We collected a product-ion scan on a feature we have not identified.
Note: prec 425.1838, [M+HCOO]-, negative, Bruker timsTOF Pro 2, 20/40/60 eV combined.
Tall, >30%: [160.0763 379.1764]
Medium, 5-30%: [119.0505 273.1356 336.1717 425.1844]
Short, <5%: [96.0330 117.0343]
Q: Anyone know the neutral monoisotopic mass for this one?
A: 380.1848
Q: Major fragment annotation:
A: 379.1764 C21H23N4O3-; 336.1717 C20H22N3O2-; 160.0763 C10H10NO-; 119.0505 C8H7O-
Q: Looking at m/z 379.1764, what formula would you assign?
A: C21H23N4O3-
Q: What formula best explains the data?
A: C21H24N4O3
Q: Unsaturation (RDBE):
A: 12
Q: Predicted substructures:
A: urea; benzene ring; pyridine; morpholine; furan
Q: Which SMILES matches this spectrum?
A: CC(NC(=O)NCc1cccnc1N1CCOCC1)c1cc2ccccc2o1
